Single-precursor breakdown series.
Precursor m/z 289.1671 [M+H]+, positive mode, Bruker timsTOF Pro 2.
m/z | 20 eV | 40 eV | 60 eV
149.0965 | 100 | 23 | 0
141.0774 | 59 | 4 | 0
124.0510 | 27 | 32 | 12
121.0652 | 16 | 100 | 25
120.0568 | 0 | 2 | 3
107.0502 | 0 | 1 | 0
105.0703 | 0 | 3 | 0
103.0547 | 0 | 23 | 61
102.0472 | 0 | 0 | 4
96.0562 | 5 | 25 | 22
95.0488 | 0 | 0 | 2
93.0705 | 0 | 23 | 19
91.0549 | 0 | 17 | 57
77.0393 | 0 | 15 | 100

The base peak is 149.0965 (C10H13O+) when the collision energy is low and 77.0393 (C6H5+) when it is high.
FRAGMENTS	149.0965 C10H13O+, 141.0774 C5H9N4O+, 124.0510 C5H6N3O+, 121.0652 C8H9O+, 103.0547 C8H7+, 96.0562 C4H6N3+, 93.0705 C7H9+, 91.0549 C7H7+
FORMULA	C15H20N4O2
SMILES	n1c(C)n[nH]c1CC(=O)NC(C)c1cccc(OCC)c1
